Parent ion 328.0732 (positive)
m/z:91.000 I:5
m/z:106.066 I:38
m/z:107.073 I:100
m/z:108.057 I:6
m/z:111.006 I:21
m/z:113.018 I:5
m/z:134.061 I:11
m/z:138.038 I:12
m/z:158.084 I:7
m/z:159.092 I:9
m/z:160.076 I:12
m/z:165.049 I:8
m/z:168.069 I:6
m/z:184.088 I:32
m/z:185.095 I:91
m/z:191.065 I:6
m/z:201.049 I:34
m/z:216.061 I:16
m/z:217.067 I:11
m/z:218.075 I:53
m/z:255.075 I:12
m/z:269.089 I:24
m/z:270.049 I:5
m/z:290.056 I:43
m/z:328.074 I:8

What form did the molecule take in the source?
[M+H]+
Candidate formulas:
C8H12ClF2N7O3 (+0.3 ppm), C14H12F3N3OS (+1.9 ppm), C10H11FN7O3P (+4.3 ppm), C11H10F5N3O3 (+5.2 ppm), C14H7F2N7O (-6.4 ppm); 78 CHNOPSFCl formulas within 10 ppm
Provide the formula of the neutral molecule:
C14H12F3N3OS
Q: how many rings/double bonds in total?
9
Can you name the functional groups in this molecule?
amide; benzene ring; pyrimidine; trifluoromethyl
Structure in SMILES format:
Cc1cc(Sc2ncccn2)ccc1NC(=O)CC(F)(F)F
MS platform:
Bruker timsTOF Pro 2
Collision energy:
40 eV
CCS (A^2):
171.9
